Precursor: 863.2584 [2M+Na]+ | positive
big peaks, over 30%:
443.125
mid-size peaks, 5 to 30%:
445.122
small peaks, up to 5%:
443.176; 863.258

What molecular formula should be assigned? C23H21ClN4O2
Which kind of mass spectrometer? Bruker timsTOF Pro 2
Energy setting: 20 eV
CCS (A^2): 283.8
